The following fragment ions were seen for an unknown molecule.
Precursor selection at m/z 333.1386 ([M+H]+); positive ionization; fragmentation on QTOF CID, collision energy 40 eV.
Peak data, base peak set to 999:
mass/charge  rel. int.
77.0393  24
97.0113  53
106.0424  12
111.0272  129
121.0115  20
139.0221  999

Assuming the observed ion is [M+H]+, M is 333.1386 - 1.0073 = 332.1313 Da.
65 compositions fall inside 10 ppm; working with C16H20N4O2S (+1.9 ppm; RDBE 9).
Explained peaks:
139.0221 C7H7OS+, loss of C9H14N4O
111.0272 C6H7S+, loss of C10H14N4O2
97.0113 C5H5S+, loss of C11H16N4O2
Substructures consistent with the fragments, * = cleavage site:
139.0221 *C(=O)c1sccc1CC
111.0272 *c1sccc1CC
97.0113 *Cc1ccsc1*
Hence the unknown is N1(C(=O)c2sccc2CC)CCN(c2nccc(OC)n2)CC1, corresponding to C16H20N4O2S.
